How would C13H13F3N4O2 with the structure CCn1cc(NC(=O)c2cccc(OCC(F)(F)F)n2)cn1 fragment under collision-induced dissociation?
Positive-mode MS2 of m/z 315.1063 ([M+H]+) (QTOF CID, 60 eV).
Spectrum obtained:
    65.026  4 (C4H3N+)
    78.034  2 (C5H4N+)
    93.022  100
    110.036  6
    128.031  3 (C6H4F2N+)
    176.033  12 (C7H5F3NO+)
